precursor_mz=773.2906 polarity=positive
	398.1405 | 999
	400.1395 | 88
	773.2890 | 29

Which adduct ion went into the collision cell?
[2M+Na]+
Formula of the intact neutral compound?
C20H25NO4S
Instrument:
Bruker timsTOF Pro 2
Collision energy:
stepped 20/40/60 eV
CCS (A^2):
276.8
